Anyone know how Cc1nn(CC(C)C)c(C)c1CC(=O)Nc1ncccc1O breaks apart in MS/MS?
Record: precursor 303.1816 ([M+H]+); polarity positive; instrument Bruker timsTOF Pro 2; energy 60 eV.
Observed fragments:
109.076	100
111.056	35
137.072	28
68.050	13
93.045	11
82.065	9
94.029	9
92.050	5
120.044	3
CCS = 177.0
